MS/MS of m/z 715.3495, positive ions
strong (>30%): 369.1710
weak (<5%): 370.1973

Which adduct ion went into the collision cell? [2M+Na]+. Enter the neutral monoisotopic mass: 346.1805. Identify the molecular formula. C18H23FN4O2. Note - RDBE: 9. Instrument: Bruker timsTOF Pro 2. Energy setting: 20 eV. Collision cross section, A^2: 255.2.
